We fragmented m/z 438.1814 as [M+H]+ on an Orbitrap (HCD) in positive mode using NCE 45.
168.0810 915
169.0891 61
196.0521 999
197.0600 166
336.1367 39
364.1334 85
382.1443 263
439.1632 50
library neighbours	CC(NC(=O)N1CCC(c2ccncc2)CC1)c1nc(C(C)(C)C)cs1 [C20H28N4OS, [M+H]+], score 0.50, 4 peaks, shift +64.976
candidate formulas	C15H30ClF2N3O7 (+0.2 ppm), C27H23N3O3 (+0.4 ppm), C18H29ClF5NO3 (-3.4 ppm), C26H28ClNO3 (-3.8 ppm), C11H23F4N9O5 (-3.9 ppm); 89 CHNOPSFCl formulas within 5 ppm
formula	C27H23N3O3
fragments	197.0600 C13H9O2+, 196.0521 C13H8O2+, 168.0810 C12H10N+
class	Biphenyls and derivatives
smiles	CN(Cc1cccc(-c2ccncc2)c1)C(=O)Oc1ccc(-c2ccc(C(N)=O)cc2)cc1
